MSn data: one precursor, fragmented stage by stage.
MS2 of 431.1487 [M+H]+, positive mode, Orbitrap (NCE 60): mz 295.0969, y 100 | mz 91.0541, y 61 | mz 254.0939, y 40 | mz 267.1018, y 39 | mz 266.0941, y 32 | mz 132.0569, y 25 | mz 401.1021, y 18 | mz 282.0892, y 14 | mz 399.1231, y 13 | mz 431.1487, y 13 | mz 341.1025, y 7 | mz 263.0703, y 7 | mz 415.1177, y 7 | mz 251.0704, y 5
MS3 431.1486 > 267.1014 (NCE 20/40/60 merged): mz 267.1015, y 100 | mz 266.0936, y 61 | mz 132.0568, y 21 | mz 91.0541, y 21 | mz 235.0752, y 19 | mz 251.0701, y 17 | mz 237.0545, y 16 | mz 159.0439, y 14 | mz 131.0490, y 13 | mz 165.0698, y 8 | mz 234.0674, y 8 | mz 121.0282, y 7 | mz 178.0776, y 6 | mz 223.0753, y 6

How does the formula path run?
C26H23O6+ -(C9H8O3)-> C17H15O3+
FORMULA: C26H22O6
CLASS: Phenylpropanoids and polyketides > Isoflavonoids
SMILES: c1(C)oc2cc(OCC(=O)OCc3ccccc3)ccc2c(=O)c1-c1ccccc1OC
